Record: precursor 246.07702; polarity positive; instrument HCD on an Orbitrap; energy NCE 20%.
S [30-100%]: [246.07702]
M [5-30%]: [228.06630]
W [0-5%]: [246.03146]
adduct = [M+H]+
neutral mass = 245.0688
formula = C13H11NO4
groups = carboxylic acid, methoxy, benzene ring, pyridine
smiles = COc1ccccc1-c1ccc(C(=O)O)c(=O)[nH]1
